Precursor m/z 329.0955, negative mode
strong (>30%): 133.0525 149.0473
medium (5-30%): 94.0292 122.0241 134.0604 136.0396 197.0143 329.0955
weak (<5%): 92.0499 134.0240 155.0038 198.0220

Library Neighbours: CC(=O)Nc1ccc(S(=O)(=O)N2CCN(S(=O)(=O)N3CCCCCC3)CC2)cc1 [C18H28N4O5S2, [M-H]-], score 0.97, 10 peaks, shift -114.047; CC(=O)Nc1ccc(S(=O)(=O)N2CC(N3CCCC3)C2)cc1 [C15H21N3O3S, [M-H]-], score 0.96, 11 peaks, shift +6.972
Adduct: [M-H]-
Formula: C17H18N2O3S
Smiles: c1(S(=O)(=O)N2CCc3ccccc3C2)ccc(NC(C)=O)cc1
Instrument: Orbitrap ID-X
Collision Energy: NCE 45%
